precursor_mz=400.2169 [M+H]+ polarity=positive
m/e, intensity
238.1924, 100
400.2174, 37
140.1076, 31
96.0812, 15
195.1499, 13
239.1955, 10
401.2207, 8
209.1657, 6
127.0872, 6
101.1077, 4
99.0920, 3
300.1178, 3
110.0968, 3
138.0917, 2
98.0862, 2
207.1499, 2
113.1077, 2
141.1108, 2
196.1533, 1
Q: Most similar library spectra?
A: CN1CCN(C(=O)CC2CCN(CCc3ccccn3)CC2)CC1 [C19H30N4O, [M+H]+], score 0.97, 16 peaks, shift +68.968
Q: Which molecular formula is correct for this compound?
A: C21H29N5OS
Q: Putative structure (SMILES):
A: CN1CCN(C(=O)CC2CCN(Cc3nnc(-c4ccccc4)s3)CC2)CC1
Q: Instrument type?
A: Bruker timsTOF Pro 2
Q: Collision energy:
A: 20/40/60 eV combined
Q: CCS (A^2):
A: 203.1
